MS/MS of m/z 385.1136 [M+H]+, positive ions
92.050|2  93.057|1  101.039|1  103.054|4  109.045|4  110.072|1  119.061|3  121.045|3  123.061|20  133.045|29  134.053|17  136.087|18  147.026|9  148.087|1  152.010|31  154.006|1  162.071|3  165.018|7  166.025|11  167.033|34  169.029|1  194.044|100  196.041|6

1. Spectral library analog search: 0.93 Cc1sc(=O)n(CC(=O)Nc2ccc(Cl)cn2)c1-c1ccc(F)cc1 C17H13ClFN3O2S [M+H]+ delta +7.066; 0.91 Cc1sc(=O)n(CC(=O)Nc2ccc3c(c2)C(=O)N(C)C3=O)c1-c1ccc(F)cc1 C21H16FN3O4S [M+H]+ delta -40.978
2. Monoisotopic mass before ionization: 384.1056
3. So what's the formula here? C19H17FN4O2S
4. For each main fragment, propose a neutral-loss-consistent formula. 194.044 C10H9FNS+, 136.087 C7H10N3+, 119.061 C7H7N2+, 109.045 C7H6F+
5. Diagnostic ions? 109.045 = fluorobenzyl
6. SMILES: Cc1sc(=O)n(CC(=O)Nc2ccc(C3CC3)nn2)c1-c1ccc(F)cc1
7. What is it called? N-(6-cyclopropylpyridazin-3-yl)-2-[4-(4-fluorophenyl)-5-methyl-2-oxo-2,3-dihydro-1,3-thiazol-3-yl]acetamide
8. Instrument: Bruker timsTOF Pro 2
9. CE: 60 eV
10. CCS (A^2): 193.4
